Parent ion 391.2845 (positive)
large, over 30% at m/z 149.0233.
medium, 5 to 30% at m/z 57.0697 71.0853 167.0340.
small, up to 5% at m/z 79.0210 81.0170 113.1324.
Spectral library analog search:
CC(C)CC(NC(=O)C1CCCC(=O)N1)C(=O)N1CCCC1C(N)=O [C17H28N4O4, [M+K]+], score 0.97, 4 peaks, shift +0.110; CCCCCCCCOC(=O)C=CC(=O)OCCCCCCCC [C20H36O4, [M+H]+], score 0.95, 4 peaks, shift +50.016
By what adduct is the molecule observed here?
[M+H]+
Exact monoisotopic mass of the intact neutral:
390.2770
MolecularFormula:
C24H38O4
MS2 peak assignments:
167.0340 C8H7O4+; 149.0233 C8H5O3+; 113.1324 C8H17+; 71.0853 C5H11+; 57.0697 C4H9+
Which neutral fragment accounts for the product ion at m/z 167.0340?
C16H32
Do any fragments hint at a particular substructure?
57.0697 = butyl cation
What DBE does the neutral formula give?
6
Structural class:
Benzenoids > Benzene and substituted derivatives
What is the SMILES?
CCCCCCCCOC(=O)c1ccccc1C(=O)OCCCCCCCC
Q: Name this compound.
Dioctyl phthalate
Which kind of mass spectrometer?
Orbitrap ID-X
Which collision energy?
NCE 20%
